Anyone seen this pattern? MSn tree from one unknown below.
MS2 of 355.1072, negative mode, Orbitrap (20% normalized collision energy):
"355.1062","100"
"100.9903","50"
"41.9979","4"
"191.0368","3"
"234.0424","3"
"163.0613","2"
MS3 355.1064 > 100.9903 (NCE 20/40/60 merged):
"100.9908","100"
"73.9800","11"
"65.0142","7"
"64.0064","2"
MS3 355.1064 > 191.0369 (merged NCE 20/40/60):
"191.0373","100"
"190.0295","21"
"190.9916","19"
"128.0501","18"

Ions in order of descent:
C17H16ClN6O- -(C14H14N4O)-> C3H2ClN2-
1. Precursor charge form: [M-H]-
2. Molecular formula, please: C17H17ClN6O
3. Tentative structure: c1nn(Cc2ccc(C(=O)NN=Cc3cn(C)nc3C)cc2)cc1Cl
